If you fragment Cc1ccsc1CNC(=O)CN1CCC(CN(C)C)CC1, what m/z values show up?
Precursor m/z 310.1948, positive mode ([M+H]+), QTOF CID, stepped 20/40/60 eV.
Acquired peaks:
strong (>30%): 265.1373 [C14H21N2OS+] 111.0266 [C6H7S+] 155.1184 [C8H15N2O+]
medium (5-30%): 167.1184 [C9H15N2O+] 310.1949 [C16H28N3OS+] 110.0968 [C7H12N+] 267.1344
weak (<5%): 77.0385 [C6H5+]
